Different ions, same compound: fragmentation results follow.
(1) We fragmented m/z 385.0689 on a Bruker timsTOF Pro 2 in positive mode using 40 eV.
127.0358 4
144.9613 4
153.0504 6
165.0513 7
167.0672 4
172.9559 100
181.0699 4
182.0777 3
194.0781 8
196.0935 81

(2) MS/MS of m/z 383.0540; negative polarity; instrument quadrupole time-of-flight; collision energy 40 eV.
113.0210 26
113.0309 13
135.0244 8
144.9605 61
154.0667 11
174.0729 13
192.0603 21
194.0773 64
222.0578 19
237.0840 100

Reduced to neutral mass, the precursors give 384.0616 from 385.0689 as [M+H]+; 384.0613 from 383.0540 as [M-H]-.
Question: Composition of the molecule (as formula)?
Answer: C18H16Cl2F2N2O
Question: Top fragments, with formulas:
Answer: from the [M-H]- precursor, 113.0210 C6H3F2-
Question: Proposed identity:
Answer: 2,4-dichloro-N-[2-(3,4-difluorophenyl)-1-methylpyrrolidin-3-yl]benzamide
Question: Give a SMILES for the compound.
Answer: CN1CCC(NC(=O)c2ccc(Cl)cc2Cl)C1c1ccc(F)c(F)c1
